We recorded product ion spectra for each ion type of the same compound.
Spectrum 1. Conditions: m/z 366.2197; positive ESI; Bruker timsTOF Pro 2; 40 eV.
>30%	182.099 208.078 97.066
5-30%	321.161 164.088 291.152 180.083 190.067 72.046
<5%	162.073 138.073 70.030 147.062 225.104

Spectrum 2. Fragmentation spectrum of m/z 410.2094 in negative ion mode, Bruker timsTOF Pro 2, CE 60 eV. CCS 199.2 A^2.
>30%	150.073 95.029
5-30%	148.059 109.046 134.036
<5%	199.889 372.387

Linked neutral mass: 365.2124 from 366.2197 as [M+H]+; 365.2112 from 410.2094 as [M+HCOO]-
1. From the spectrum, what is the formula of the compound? C19H28FN3O3
2. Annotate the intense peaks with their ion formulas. from the [M+H]+ precursor, 321.161 C17H22FN2O3+; 208.078 C11H11FNO2+; 182.099 C10H13FNO+; 164.088 C10H11FN+; 97.066 C6H9O+
3. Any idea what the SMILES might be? CN(C)C1(CNC(=O)N2CCOC(c3cccc(F)c3)C2)CCOCC1
